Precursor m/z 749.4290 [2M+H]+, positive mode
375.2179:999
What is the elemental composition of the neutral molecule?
C23H26N4O
Give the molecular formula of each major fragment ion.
375.2179 C23H27N4O+
MS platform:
Bruker timsTOF Pro 2
CE:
20 eV
Collision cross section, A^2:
272.0
